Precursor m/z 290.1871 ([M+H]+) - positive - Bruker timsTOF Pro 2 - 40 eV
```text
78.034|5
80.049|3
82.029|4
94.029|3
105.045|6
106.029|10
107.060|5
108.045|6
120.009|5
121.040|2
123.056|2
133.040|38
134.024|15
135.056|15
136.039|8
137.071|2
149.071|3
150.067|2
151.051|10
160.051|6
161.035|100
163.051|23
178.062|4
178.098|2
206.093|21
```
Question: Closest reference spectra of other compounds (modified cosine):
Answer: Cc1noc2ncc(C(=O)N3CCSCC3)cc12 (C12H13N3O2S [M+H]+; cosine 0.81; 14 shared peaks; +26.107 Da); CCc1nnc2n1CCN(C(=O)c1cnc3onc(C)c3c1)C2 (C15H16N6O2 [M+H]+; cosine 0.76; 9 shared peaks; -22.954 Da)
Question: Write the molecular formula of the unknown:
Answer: C16H23N3O2
Question: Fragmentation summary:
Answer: 206.093 C10H12N3O2+; 163.051 C8H7N2O2+; 161.035 C8H5N2O2+; 160.051 C8H6N3O+; 135.056 C7H7N2O+; 133.040 C7H5N2O+; 107.060 C6H7N2+; 105.045 C6H5N2+
Question: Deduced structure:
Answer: c12cc(C(=O)N(CC)CC(CC)CC)cnc1onc2C
Question: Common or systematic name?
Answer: N-ethyl-N-(2-ethylbutyl)-3-methyl-[1,2]oxazolo[5,4-b]pyridine-5-carboxamide
